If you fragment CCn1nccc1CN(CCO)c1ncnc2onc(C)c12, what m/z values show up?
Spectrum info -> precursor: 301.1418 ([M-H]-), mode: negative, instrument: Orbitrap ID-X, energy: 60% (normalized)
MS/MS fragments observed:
strong (>30%): 183.068 226.074
medium (5-30%): 95.025 107.012 120.020 150.031 197.084 212.058 240.090
